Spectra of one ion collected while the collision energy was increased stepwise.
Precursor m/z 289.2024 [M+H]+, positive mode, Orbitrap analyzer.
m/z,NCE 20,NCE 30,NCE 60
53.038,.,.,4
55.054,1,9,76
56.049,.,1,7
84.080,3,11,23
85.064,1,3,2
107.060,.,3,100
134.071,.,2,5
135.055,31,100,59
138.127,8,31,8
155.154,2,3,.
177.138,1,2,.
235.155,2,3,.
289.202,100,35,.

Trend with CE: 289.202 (C16H25N4O+) dominant early, 107.060 (C6H7N2+) dominant late.
fragments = 138.127 C9H16N+, 135.055 C7H7N2O+, 107.060 C6H7N2+, 84.080 C5H10N+, 55.054 C4H7+
formula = C16H24N4O
smiles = C(CC(=O)NC1CCN(CC2CC2)CC1)c1cnccn1
